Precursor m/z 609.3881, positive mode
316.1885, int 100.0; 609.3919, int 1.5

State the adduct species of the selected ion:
[2M+Na]+
Molecular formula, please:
C17H27NO3
Main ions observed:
316.1885 C17H27NNaO3+
MS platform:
Bruker timsTOF Pro 2
CE:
20 eV
CCS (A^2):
263.5
